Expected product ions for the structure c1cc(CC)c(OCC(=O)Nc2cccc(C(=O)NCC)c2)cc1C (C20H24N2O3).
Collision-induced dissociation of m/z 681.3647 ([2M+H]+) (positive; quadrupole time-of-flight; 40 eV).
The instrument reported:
149.097 95
165.103 49
177.103 109
296.128 215
341.186 999
CCS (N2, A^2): 263.4
